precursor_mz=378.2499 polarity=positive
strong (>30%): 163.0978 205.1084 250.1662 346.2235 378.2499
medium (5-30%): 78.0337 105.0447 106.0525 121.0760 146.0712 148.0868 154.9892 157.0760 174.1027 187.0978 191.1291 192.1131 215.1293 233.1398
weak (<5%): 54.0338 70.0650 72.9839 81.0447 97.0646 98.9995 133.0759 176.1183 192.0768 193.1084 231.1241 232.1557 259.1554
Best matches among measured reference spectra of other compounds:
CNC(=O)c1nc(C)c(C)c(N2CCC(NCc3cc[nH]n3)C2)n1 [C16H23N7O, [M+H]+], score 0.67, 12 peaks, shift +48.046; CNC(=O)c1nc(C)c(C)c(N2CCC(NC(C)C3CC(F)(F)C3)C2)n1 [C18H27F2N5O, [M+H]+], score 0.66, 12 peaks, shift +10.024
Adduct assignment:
[M+H]+
Which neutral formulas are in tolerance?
C19H31N5O3 (-0.2 ppm), C13H32N9O2P (+2.6 ppm), C16H32FN5O4 (-3.2 ppm), C14H31F4N5O2 (+3.3 ppm), C18H35NO7 (+3.4 ppm); 10 CHNOPSFCl formulas within 5 ppm
Neutral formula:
C19H31N5O3
Interpreted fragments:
346.2235 C18H28N5O2+, 250.1662 C12H20N5O+, 233.1398 C12H17N4O+, 205.1084 C10H13N4O+, 174.1027 C10H12N3+, 163.0978 C8H11N4+, 148.0868 C8H10N3+, 105.0447 C6H5N2+
Structural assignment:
CNC(=O)c1nc(C)c(C)c(N2CCC(NCC3(OC)CCOCC3)C2)n1
Instrument:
Orbitrap ID-X, MSn scans merged into one pseudo-MS2
Energy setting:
NCE 20/30/40/60 merged
